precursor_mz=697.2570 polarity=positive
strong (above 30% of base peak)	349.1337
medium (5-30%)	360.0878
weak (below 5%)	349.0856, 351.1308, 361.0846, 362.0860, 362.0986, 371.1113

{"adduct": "[2M+H]+", "formula": "C16H20N4O3S", "instrument": "Bruker timsTOF Pro 2", "collision_energy": "20 eV", "ccs": "242.4"}
